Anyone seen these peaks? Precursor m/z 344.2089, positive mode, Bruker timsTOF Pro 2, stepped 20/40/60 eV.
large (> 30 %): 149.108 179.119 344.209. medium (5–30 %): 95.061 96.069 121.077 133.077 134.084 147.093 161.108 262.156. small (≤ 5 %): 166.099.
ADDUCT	[M+H]+
FORMULA	C18H25N5O2
SMILES	CN(C)c1ccnc(C(=O)NC(c2nccn2C)C2CCOCC2)c1
